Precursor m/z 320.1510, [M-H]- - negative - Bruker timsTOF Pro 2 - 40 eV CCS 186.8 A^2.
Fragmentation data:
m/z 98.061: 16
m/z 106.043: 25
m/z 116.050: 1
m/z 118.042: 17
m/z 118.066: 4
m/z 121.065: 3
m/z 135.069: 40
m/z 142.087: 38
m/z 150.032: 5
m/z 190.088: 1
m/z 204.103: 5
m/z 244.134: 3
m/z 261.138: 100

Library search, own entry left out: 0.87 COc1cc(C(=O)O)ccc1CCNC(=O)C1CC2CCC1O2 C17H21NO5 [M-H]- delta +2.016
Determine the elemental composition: C17H23NO5
Exercise: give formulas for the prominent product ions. 261.138 C15H19NO3-; 142.087 C7H12NO2-; 135.069 C8H9NO-; 118.042 C8H6O-; 106.043 C7H6O-
Structure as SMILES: COc1cc(C(=O)O)ccc1CCNC(=O)C1CC(C)OC1C
